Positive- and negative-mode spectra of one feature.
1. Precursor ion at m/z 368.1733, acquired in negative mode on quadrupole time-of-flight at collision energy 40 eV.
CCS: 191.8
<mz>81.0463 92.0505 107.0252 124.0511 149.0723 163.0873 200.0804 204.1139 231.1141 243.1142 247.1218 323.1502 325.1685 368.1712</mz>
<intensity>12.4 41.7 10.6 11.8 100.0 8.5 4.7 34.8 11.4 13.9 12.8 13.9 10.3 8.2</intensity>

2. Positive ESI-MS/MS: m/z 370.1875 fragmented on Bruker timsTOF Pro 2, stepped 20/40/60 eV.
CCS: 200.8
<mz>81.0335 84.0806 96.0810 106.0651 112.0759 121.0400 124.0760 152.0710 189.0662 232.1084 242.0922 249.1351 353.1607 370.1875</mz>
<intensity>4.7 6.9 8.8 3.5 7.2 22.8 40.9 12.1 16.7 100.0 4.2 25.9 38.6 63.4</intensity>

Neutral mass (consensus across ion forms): 369.1806 from 368.1733 as [M-H]-, 369.1802 from 370.1875 as [M+H]+
Q: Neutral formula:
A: C19H23N5O3
Q: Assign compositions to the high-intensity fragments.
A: from the [M+H]+ precursor, 353.1607 C19H21N4O3+; 249.1351 C12H17N4O2+; 232.1084 C12H14N3O2+; 124.0760 C7H10NO+; 121.0400 C6H5N2O+
Q: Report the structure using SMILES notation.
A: NC(=O)c1cc(NC(=O)C2CCCN(CC(=O)Nc3ccccc3)C2)c[nH]1
